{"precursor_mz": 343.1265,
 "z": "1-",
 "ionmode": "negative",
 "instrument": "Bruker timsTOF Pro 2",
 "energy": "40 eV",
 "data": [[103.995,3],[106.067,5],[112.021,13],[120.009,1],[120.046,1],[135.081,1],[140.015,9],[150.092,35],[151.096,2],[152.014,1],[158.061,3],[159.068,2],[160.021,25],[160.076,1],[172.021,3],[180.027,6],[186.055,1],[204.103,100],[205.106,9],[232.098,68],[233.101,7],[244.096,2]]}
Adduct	[M-H]-
Formula	C16H19F3N2O3
Smiles	CCOCc1cccc(NC(=O)C2CC(=O)N(CC(F)(F)F)C2)c1
